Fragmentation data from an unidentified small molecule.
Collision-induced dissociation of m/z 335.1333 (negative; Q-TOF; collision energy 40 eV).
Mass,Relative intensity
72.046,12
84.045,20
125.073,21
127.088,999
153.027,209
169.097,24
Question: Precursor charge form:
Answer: [M-H]-
Question: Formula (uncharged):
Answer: C16H18F2N4O2
Question: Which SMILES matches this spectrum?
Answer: CC(=O)N1CCN(C(=O)CCNc2c(F)cc(C#N)cc2F)CC1
